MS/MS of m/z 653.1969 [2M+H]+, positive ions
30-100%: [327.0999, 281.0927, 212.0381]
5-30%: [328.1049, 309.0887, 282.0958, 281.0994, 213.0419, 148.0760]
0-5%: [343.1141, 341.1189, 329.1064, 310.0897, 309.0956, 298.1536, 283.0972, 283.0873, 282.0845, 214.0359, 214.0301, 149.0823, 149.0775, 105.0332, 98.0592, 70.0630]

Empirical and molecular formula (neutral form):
C14H18N2O5S
What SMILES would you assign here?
O=C(O)C1(NC(=O)c2ccc(S(=O)(=O)N(C)C)cc2)CCC1
Which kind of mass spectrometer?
Bruker timsTOF Pro 2
CE:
stepped 20/40/60 eV
Collision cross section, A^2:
246.2
